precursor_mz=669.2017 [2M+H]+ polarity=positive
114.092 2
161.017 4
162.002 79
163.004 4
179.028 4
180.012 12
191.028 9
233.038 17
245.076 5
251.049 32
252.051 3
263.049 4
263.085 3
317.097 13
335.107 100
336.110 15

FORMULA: C16H18N2O4S
PRECURSOR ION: C32H37N4O8S2+
FRAGMENTS: 191.028 C9H7N2OS+, 179.028 C8H7N2OS+, 162.002 C8H4NOS+, 161.017 C8H5N2S+
GROUPS: carboxylic acid, amide, benzene ring, thiazole
SMILES: O=C(O)CCN(C(=O)c1cccc2scnc12)C1CCOCC1
INSTRUMENT: Bruker timsTOF Pro 2
COLLISION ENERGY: 20/40/60 eV combined
CCS: 241.2
